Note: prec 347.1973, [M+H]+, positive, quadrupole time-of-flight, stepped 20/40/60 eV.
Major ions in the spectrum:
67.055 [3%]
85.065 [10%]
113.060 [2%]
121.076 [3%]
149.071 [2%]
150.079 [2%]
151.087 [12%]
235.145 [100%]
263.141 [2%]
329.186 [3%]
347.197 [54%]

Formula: C19H26N2O4
Smiles: CC(C)(C)C(=O)N1CCOc2ccc(NC(=O)C3CCOCC3)cc21
